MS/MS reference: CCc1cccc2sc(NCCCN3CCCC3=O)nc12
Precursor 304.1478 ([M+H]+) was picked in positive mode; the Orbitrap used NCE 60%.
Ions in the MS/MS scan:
69.0331, 0.07 | 70.0647, 0.22 | 98.0596, 1.00 | 126.0909, 0.39 | 286.1372, 0.02
